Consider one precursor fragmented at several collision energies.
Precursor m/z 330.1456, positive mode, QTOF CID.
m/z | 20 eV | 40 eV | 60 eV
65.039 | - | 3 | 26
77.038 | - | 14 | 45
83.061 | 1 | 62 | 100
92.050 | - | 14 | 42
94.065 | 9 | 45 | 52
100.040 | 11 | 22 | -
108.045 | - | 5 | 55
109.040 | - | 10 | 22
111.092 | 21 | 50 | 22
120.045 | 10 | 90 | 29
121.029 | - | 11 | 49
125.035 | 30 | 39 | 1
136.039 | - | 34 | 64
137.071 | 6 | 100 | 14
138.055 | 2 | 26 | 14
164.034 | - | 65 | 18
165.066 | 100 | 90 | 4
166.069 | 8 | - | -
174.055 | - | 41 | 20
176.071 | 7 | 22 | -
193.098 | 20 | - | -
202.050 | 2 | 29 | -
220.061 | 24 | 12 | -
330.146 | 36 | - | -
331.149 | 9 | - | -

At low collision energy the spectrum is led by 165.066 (C8H9N2O2+); at high energy, 83.061 (C4H7N2+) takes over.
1. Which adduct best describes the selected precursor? [M+H]+
2. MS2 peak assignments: 193.098 C10H13N2O2+, 176.071 C10H10NO2+, 174.055 C10H8NO2+, 165.066 C8H9N2O2+, 164.034 C8H6NO3+, 138.055 C7H8NO2+, 137.071 C7H9N2O+, 136.039 C7H6NO2+
3. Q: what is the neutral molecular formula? C17H19N3O4
4. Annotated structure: O=C(CCc1nc(C2CCCC2)no1)Nc1ccc(C(=O)O)cc1
